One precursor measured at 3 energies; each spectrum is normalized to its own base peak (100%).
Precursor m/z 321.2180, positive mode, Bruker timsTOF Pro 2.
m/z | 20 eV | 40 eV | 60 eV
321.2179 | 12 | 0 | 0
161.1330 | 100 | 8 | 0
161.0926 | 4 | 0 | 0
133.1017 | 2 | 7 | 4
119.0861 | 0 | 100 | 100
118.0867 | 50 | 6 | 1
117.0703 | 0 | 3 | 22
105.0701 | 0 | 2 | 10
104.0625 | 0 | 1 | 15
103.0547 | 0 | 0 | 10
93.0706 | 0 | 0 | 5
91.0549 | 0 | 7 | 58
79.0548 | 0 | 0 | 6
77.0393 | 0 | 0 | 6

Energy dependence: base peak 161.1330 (C12H17+) at low CE -> 119.0861 (C9H11+) at high CE.
ADDUCT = [M+H]+
FRAGMENTS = 161.1330 C12H17+; 119.0861 C9H11+; 118.0867 C5H12NO2+; 117.0703 C9H9+; 104.0625 C8H8+; 103.0547 C8H7+; 91.0549 C7H7+
FORMULA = C18H28N2O3
SMILES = C(C)c1ccc(C(NC(=O)N2CCOC(CO)C2)C(C)C)cc1
NAME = N-[1-(4-ethylphenyl)-2-methylpropyl]-2-(hydroxymethyl)morpholine-4-carboxamide
